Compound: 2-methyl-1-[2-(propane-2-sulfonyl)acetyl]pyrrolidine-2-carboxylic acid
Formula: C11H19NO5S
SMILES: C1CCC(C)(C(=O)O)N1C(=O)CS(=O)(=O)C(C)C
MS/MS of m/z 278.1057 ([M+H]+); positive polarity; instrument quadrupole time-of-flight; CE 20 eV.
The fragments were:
High [>30%] | 232.1009 [C10H18NO3S+]
Mid [5-30%] | 84.0808 [C5H10N+]; 234.0949
Low [<5%] | 154.0868 [C8H12NO2+]; 236.0917; 154.0910
CCS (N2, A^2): 158.0
